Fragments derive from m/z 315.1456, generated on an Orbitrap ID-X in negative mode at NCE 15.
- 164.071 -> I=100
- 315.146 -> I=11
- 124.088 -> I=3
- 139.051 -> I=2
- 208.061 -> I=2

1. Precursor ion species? [M-H]-
2. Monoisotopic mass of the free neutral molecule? 316.1535
3. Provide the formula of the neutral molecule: C16H20N4O3
4. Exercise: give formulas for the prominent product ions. 164.071 C9H10NO2-
5. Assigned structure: c12ccc(NC(=O)Nc3cn(C)nc3CC)cc1OC(C)(C)O2
6. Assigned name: 1-(2,2-dimethyl-1,3-dioxaindan-5-yl)-3-(3-ethyl-1-methyl-1H-pyrazol-4-yl)urea
